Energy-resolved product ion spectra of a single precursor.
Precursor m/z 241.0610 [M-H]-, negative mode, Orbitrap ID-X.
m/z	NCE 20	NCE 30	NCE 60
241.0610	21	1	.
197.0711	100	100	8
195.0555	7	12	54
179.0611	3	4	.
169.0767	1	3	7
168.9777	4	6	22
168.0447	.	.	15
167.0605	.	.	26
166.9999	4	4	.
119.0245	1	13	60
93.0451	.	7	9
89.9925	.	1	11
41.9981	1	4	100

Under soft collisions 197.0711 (C12H9N2O-) leads; under hard collisions 41.9981 (CNO-) leads.
{"fragments": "197.0711 C12H9N2O-; 195.0555 C12H7N2O-; 167.0605 C11H7N2-; 119.0245 C6H3N2O-; 41.9981 CNO-", "formula": "C13H10N2O3", "smiles": "N(C(=O)c1ccccc1)c1cnccc1C(=O)O"}
